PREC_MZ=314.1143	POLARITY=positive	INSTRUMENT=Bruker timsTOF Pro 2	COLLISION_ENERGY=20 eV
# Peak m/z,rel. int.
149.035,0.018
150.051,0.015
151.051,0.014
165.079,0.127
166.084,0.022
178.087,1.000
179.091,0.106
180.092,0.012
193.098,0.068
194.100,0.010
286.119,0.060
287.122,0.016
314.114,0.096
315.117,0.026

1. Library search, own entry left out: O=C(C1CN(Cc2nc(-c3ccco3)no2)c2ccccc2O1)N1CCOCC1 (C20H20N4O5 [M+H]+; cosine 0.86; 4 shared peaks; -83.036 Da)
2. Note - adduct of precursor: [M+H]+
3. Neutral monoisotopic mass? 313.1063
4. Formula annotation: C16H15N3O4
5. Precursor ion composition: C16H16N3O4+
6. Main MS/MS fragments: 286.119 C15H16N3O3+, 178.087 C10H12NO2+, 165.079 C9H11NO2+
7. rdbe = 11
8. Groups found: methoxy, aniline nitrogen, benzene ring, furan
9. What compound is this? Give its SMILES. COc1ccc2c(c1)N(Cc1nc(-c3ccco3)no1)CCO2
